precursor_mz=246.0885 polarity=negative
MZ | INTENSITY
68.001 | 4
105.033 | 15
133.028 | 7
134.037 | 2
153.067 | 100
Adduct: [M-H]-
Formula: C12H13N3O3
Smiles: Oc1cncc(-c2noc(C3CCCCO3)n2)c1
Instrument: Bruker timsTOF Pro 2
Collision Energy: 40 eV
Ccs: 159.2
